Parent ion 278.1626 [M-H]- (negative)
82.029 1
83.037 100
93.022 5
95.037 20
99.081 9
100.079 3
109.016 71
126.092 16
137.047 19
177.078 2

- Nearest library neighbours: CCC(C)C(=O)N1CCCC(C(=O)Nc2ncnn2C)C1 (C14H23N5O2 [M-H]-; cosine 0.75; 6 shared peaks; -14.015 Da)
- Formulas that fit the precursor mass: C13H21N5O2 (+1.3 ppm), C10H22FN5O3 (-2.8 ppm), C13H29NOS2 (+2.9 ppm), C11H26N3O3P (-4.7 ppm), C12H25NO6 (+6.0 ppm); 7 CHNOPSFCl formulas within 10 ppm
- Chemical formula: C13H21N5O2
- Precursor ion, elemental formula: C13H20N5O2-
- Ring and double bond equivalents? 6
- Inferred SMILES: c1nnc(NC(=O)C2CCCN(C(=O)C(C)(C)C)C2)[nH]1
- Instrument: Bruker timsTOF Pro 2
- Collision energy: 60 eV
- Collision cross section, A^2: 170.2
